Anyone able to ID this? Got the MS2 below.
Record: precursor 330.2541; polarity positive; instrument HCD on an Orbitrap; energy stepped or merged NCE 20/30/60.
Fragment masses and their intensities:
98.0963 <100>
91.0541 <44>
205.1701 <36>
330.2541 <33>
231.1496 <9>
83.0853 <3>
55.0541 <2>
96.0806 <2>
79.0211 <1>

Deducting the [M+H]+ adduct from the precursor gives 330.2541 - 1.0073 = 329.2468 Da.
5 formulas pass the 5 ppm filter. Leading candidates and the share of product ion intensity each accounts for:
C20H31N3O +0.3 ppm, 99%
C17H32FN3O2 -3.1 ppm, 54%
C18H36NO2P -4.7 ppm, 54%
With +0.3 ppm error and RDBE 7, C20H31N3O fits the fragments better than the alternatives.
Fragments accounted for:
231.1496 C14H19N2O+, loss of C6H13N
205.1701 C13H21N2+, loss of C7H11NO
98.0963 C6H12N+, loss of C14H20N2O
91.0541 C7H7+, loss of C13H25N3O; benzyl/tropylium
Substructure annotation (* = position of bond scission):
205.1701 *N(Cc1ccccc1)CC1CCNCC1
91.0541 *Cc1ccccc1
Pretty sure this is O=C(NC1CCCCC1)N(Cc1ccccc1)CC1CCNCC1 - formula checks out as C20H31N3O.
